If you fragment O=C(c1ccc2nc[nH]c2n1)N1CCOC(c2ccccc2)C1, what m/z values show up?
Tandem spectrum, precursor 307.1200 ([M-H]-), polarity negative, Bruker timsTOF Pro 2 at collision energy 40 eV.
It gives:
strong (>30%): 118.0404 [C6H4N3-]
medium (5-30%): 116.0247 [C6H2N3-] 117.0322 162.0308 307.1203 [C17H15N4O2-]
weak (<5%): 131.0480 132.0581 183.0667 [C10H7N4-] 187.0624 [C9H7N4O-] 201.0785 [C10H9N4O-] 206.0732
